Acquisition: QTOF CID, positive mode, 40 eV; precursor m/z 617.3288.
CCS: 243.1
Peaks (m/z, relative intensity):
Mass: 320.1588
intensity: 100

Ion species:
[2M+Na]+
Elemental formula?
C14H23N3O4
Calculated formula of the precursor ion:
C28H46N6NaO8+
